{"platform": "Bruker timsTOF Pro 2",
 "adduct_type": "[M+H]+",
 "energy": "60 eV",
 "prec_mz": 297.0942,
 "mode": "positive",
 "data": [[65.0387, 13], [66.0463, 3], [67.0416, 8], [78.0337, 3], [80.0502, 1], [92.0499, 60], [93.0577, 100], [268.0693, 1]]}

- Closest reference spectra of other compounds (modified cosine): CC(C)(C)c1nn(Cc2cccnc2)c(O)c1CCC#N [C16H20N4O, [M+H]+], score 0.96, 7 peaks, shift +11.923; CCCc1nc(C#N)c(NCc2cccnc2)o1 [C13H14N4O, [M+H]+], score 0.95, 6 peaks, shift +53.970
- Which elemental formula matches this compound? C16H10F2N4
- What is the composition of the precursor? C16H11F2N4+
- Structure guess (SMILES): N#Cc1cnc2c(F)cc(F)cc2c1NCc1cccnc1
- What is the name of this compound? 6,8-difluoro-4-{[(pyridin-3-yl)methyl]amino}quinoline-3-carbonitrile
